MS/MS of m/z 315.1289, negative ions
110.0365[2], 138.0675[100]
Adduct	[M-H]-
Formula	C16H20N4OS
Smiles	CC(C)(c1ccccc1)c1nnc(NC(=O)N2CCCC2)s1
Instrument	Bruker timsTOF Pro 2
Collision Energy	40 eV
Ccs	185.7
